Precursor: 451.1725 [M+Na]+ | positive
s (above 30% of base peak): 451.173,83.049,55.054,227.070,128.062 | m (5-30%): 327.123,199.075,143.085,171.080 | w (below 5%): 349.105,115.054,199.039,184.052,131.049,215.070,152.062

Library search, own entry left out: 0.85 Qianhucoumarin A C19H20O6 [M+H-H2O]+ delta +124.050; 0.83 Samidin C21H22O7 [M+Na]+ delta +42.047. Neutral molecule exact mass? 428.1835. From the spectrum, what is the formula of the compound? C24H28O7. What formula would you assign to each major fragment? 327.123 C19H19O5+; 227.070 C14H11O3+; 199.075 C13H11O2+; 83.049 C5H7O+; 55.054 C4H7+. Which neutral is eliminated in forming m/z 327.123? C5H9NaO2. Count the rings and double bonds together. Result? 11. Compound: Praeruptorin E. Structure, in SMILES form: O1c2ccc3ccc(=O)oc3c2C(OC(=O)CC(C)C)C(OC(=O)C(C)=CC)C1(C)C. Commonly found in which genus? Rhinacanthus. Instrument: Orbitrap ID-X, MSn scans merged into one pseudo-MS2. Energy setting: NCE 20/40/45/60 merged.
